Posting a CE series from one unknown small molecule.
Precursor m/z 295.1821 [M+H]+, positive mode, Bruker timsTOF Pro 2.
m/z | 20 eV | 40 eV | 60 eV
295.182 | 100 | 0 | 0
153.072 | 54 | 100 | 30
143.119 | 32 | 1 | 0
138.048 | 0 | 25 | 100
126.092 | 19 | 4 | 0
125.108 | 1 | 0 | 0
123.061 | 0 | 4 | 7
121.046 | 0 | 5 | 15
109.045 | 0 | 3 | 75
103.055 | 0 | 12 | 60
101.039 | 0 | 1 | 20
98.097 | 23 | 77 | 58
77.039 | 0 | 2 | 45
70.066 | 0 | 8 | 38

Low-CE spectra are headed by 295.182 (C16H24FN2O2+); high-CE spectra are headed by 138.048 (C8H7FO+).
1. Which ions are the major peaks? 153.072 C9H10FO+, 143.119 C7H15N2O+, 138.048 C8H7FO+, 126.092 C7H12NO+, 121.046 C8H6F+, 109.045 C7H6F+, 101.039 C8H5+, 98.097 C6H12N+
2. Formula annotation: C16H23FN2O2
3. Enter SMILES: c1c(C(C)NC(=O)C2(C)CCCNC2)ccc(F)c1OC
